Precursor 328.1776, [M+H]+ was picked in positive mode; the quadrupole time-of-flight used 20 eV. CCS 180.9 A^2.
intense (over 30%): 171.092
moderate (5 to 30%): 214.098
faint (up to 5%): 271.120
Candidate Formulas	C17H21N5O2 (+2.4 ppm), C13H26FNO7 (+3.0 ppm), C12H27FN3O4P (-6.1 ppm), C15H20F3N5 (+9.9 ppm); 31 CHNOPSFCl formulas within 10 ppm
Formula	C17H21N5O2
Fragments	214.098 C12H12N3O+; 171.092 C11H11N2+
Smiles	CCN1CN(C(=O)NC(C)c2ccccc2-n2cccn2)CC1=O
